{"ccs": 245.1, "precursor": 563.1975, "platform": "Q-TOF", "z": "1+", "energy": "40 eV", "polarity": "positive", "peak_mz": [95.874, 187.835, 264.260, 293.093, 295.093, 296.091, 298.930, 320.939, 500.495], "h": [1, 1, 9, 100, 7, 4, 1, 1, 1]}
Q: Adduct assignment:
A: [2M+Na]+
Q: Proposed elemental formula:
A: C12H18N2O3S
Q: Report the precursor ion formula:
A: C24H36N4NaO6S2+
Q: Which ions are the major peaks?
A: 293.093 C12H18N2NaO3S+
